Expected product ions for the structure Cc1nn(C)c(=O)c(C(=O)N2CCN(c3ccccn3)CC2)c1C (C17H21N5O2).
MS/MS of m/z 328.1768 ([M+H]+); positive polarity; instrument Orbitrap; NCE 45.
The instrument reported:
strong (>30%): 183.0766
medium (5-30%): 121.0761 136.0394 154.0499 164.0820 164.1184 208.1084
weak (<5%): 108.0444 165.0661
